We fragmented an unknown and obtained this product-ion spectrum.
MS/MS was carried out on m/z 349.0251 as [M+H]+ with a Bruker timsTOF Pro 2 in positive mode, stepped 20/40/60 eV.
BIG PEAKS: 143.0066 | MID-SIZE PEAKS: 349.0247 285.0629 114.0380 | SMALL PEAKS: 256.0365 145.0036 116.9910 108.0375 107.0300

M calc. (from [M+H]+): 349.0251 - 1.0073 = 348.0178 Da
140 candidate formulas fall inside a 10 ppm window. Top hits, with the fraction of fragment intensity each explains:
C9H15F2N2O4PS2 -0.2 ppm, 99%
C16H7F3N2O2S -0.6 ppm, 100%
C10H9FN4O7S +0.6 ppm, 100%
C8H11F3N4O4S2 +1.3 ppm, 99%
C13H14ClFN2O2S2 +2.6 ppm, 100%
Tie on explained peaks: C13H14ClFN2O2S2 vs C16H7F3N2O2S. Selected C13H14ClFN2O2S2 at +2.6 ppm, RDBE 7.
Product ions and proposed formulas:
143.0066 C7H5ClF+, loss of C6H10N2O2S2
107.0300 C7H4F+, loss of C6H11ClN2O2S2
Proposed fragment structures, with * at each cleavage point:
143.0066 *Cc1cc(Cl)ccc1F
107.0300 *Cc1cc(*)ccc1F
The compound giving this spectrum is 1-(5-chloro-2-fluorophenyl)-N-[2-(5-methyl-1,3-thiazol-2-yl)ethyl]methanesulfonamide, C13H14ClFN2O2S2, SMILES Cc1cnc(CCNS(=O)(=O)Cc2cc(Cl)ccc2F)s1.
